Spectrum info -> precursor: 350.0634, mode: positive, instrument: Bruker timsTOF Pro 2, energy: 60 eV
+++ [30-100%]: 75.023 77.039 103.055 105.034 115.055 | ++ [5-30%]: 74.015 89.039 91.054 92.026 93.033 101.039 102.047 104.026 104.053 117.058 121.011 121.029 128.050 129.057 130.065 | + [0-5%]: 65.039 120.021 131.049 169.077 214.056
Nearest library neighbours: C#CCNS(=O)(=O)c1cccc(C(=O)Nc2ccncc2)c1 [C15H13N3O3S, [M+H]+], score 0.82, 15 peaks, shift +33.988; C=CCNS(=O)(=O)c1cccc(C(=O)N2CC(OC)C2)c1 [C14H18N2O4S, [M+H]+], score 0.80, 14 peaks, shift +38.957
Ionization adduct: [M+H]+
Based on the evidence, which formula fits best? C15H15N3O3S2
Best-matching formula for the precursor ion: C15H16N3O3S2+
Annotate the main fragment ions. 105.034 C7H5O+; 89.039 C7H5+; 77.039 C6H5+; 75.023 C6H3+; 74.015 C6H2+
The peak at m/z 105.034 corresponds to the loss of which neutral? C8H11N3O2S2
Structural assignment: C#CCNS(=O)(=O)c1cccc(C(=O)Nc2nc(C)c(C)s2)c1
Identity: N-(4,5-dimethyl-1,3-thiazol-2-yl)-3-[(prop-2-yn-1-yl)sulfamoyl]benzamide
